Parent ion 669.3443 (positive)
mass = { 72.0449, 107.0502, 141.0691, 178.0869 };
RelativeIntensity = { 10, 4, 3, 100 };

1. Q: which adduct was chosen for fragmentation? [2M+H]+
2. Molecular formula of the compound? C21H22N2O2
3. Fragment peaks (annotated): 178.0869 C10H12NO2+, 107.0502 C7H7O+, 72.0449 C3H6NO+
4. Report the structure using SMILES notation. CNC(=O)COc1ccc(CNCc2ccc3ccccc3c2)cc1
5. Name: N-methyl-2-[4-({[(naphthalen-2-yl)methyl]amino}methyl)phenoxy]acetamide
6. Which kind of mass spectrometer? Bruker timsTOF Pro 2
7. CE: 60 eV
8. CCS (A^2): 271.8
